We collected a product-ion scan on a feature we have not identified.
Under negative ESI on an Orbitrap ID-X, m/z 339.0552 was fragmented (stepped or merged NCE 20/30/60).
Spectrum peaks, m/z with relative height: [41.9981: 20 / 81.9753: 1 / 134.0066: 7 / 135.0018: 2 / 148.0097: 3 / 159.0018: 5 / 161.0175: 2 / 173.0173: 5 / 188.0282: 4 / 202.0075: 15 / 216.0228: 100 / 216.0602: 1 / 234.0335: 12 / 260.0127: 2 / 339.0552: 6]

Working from [M-H]-: M = 339.0552 + 1.0073 = 340.0625 Da.
Elemental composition C16H12N4O3S (-1.6 ppm, RDBE 13), picked from 55 formulas within 5 ppm.
Fragment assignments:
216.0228 C10H6N3OS-, loss of C6H5NO2
202.0075 C9H4N3OS-, loss of C7H7NO2
188.0282 C9H6N3S-, loss of C7H5NO3
41.9981 CNO-, loss of C15H11N3O2S; cyanate
Fragment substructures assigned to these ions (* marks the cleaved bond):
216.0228 *Cn1cnc2c(sc3ncccc32)c1=O
202.0075 *n1cnc2c(sc3ncccc32)c1=O
Which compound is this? N-(2-furylmethyl)-2-(4-oxopyrido[3',2':4,5]thieno[3,2-d]pyrimidin-3(4H)-yl)acetamide, C16H12N4O3S, SMILES O=C(Cn1cnc2c(sc3ncccc32)c1=O)NCc1ccco1.
